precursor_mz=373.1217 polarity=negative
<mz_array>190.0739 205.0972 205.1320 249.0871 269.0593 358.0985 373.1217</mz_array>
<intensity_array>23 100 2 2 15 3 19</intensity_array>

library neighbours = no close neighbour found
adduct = [M-H]-
candidate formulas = C18H25F2O2PS (+2.4 ppm), C19H22N2O4S (-2.8 ppm), C11H24ClFN6O3S (-3.6 ppm), C16H32Cl2OS2 (+4.8 ppm); 61 CHNOPSFCl formulas within 5 ppm
formula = C19H22N2O4S
smiles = COc1ccc(NS(=O)(=O)CCc2ccccc2)cc1N1CCCC1=O
instrument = Orbitrap ID-X
collision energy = 20% (normalized)
